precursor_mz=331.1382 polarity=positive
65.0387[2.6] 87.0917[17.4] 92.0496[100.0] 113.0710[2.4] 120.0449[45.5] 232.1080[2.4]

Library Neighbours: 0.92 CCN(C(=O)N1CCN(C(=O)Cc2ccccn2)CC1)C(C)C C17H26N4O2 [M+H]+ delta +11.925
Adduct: [M+H]+
Candidate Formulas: C14H17F3N4O2 (+1.7 ppm), C9H18ClF3N8 (+4.3 ppm), C16H24ClFN2S (-7.1 ppm), C12H16F6N4 (+9.1 ppm); 58 CHNOPSFCl formulas within 10 ppm
Formula: C14H17F3N4O2
Precursor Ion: C14H18F3N4O2+
Fragments: 120.0449 C7H6NO+; 92.0496 C6H6N+; 87.0917 C4H11N2+
Smiles: O=C(Cc1ccccn1)N1CCN(C(=O)NCC(F)(F)F)CC1
Instrument: Bruker timsTOF Pro 2
Collision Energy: 40 eV
Ccs: 162.3
